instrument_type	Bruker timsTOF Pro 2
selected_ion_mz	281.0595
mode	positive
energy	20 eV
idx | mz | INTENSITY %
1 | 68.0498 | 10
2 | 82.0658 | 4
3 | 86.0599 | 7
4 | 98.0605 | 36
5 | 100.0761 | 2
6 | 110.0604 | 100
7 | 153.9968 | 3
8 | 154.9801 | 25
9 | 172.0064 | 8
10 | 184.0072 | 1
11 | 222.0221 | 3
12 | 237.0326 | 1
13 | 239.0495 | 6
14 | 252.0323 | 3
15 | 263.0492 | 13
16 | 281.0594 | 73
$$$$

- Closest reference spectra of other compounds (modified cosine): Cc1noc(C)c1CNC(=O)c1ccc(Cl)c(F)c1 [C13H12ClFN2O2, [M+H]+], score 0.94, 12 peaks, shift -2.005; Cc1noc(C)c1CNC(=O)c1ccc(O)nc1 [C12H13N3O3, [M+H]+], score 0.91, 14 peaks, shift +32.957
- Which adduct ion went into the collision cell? [M+H]+
- Candidate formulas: C12H9F5O2 (-0.2 ppm), C12H12N2O4S (+1.6 ppm), C15H8F4O (+3.9 ppm), C10H17O5PS (-4.3 ppm), C13H13FN2S2 (+6.4 ppm); 51 CHNOPSFCl formulas within 10 ppm
- Which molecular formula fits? C12H12N2O4S
- Major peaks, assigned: 263.0492 C12H11N2O3S+; 154.9801 C6H3O3S+; 110.0604 C6H8NO+; 98.0605 C5H8NO+; 68.0498 C4H6N+
- Contained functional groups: carboxylic acid, amide, thiophene
- Connectivity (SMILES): N(Cc1c(C)noc1C)C(=O)c1ccc(C(=O)O)s1
- Which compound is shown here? 5-{[(3,5-dimethyl-1,2-oxazol-4-yl)methyl]carbamoyl}thiophene-2-carboxylic acid
